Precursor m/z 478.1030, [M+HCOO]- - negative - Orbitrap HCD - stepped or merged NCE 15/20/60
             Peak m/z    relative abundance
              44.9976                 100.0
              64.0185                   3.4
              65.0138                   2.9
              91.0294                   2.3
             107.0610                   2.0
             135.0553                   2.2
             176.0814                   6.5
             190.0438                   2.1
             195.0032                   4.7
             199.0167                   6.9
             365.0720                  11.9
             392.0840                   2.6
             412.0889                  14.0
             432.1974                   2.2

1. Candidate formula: C16H21F2N5O3S2
2. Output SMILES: Cc1nc(CCNC(=O)C2CCCN2S(=O)(=O)c2cnn(C(F)F)c2C)cs1
3. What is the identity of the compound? 1-{[1-(DIFLUOROMETHYL)-5-METHYL-1H-PYRAZOL-4-YL]SULFONYL}-N-[2-(2-METHYL-1,3-THIAZOL-4-YL)ETHYL]PROLINAMIDE
